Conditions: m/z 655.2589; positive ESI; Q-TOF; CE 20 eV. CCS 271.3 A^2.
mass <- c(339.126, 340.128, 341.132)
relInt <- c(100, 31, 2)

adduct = [2M+Na]+
neutral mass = 316.1358
formula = C16H20N4OS
precursor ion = C32H40N8NaO2S2+
fragments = 339.126 C16H20N4NaOS+
